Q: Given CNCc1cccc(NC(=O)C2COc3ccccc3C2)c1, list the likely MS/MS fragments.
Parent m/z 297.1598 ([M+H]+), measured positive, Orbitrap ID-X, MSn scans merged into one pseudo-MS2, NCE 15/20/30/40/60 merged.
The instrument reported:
MZ 266.1175 INT 100; MZ 297.1600 INT 69; MZ 91.0541 INT 56; MZ 133.0647 INT 52; MZ 194.0964 INT 47; MZ 105.0698 INT 46; MZ 134.0600 INT 41; MZ 79.0541 INT 37; MZ 172.0757 INT 30; MZ 106.0650 INT 27; MZ 160.0756 INT 15; MZ 95.0491 INT 14; MZ 192.0807 INT 13; MZ 119.0491 INT 11; MZ 51.0229 INT 10; MZ 65.0385 INT 9; MZ 107.0490 INT 8; MZ 144.0807 INT 7; MZ 159.0440 INT 7
